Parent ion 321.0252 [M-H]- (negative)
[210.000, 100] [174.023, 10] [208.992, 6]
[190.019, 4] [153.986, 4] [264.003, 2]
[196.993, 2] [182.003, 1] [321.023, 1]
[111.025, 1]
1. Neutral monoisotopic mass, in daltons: 322.0321
2. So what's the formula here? C15H9ClF2N2O2
3. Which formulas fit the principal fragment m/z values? 210.000 C9H4ClFN2O-, 174.023 C9H3FN2O-
4. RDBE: 11
5. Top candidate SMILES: O=c1[nH]c(COc2ccc(F)cc2)nc2cc(F)c(Cl)cc12
6. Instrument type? Bruker timsTOF Pro 2
7. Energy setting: 40 eV
8. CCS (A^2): 168.2
